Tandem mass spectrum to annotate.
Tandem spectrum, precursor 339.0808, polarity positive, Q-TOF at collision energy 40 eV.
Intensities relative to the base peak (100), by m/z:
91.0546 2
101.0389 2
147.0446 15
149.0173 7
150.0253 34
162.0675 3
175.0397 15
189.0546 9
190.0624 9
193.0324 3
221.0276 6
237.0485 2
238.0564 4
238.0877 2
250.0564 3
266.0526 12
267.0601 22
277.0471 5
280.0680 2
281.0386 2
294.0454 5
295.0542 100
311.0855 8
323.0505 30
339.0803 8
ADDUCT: [M+H]+
NEUTRAL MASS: 338.0725
PRECURSOR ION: C18H15N2O3S+
FORMULA: C18H14N2O3S
RDBE: 13
GROUPS: methoxy, benzene ring, imidazole, thiazole
SMILES: COc1ccc(C=c2sc3nc4ccccc4n3c2=O)cc1OC
